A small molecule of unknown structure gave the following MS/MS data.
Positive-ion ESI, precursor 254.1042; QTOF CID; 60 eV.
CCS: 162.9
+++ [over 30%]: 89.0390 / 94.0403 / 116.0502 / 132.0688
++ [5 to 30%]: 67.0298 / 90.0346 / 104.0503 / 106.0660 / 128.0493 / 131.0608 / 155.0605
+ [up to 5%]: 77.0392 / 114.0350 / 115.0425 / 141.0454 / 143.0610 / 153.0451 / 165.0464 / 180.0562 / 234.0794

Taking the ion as [M+H]+, the neutral mass is 254.1042 - 1.0073 = 253.0969 Da.
With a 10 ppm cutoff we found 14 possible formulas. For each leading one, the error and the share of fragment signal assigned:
C13H11N5O +2.2 ppm, 99%
C10H12FN5O2 -2.3 ppm, 96%
C13H19NS2 +4.1 ppm, 58%
C11H16N3O2P -4.3 ppm, 95%
C12H16ClN3O -5.0 ppm, 92%
Fragment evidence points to C13H11N5O; deviation +2.2 ppm, 11 rings plus double bonds.
Fragments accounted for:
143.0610 C9H7N2+, loss of C4H5N3O
141.0454 C9H5N2+, loss of C4H7N3O
132.0688 C8H8N2+, loss of C5H4N3O
131.0608 C8H7N2+, loss of C5H5N3O
116.0502 C8H6N+, loss of C5H6N4O
94.0403 C4H4N3+, loss of C9H8N2O
77.0392 C6H5+, loss of C7H7N5O; phenyl
Candidate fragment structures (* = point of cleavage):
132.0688 *Nc1ccc2[nH]ccc2c1
131.0608 *Nc1ccc2[nH]ccc2c1
116.0502 *c1ccc2[nH]ccc2c1
94.0403 *c1nccnc1N
Our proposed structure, Nc1nccnc1C(=O)Nc1ccc2[nH]ccc2c1, matches the formula C13H11N5O.
